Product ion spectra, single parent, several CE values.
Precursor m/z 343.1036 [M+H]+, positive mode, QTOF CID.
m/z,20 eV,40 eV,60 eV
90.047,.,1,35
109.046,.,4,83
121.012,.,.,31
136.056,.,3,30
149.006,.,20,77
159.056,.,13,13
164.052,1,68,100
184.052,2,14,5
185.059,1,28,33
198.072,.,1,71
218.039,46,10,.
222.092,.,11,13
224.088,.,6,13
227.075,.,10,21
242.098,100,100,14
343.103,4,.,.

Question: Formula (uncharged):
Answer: C17H15FN4OS
Question: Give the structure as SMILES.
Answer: Cc1cc(NC(=O)c2ccccc2CSc2nnc[nH]2)ccc1F
